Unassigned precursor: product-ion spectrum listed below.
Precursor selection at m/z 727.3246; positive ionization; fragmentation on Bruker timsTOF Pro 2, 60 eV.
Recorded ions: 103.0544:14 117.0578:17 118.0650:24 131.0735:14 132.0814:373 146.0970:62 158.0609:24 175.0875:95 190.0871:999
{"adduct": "[2M+H]+", "formula": "C21H21N3O3", "smiles": "Cc1ccc2[nH]c(C(=O)NC(C)c3cccc(N4CCOC4=O)c3)cc2c1"}
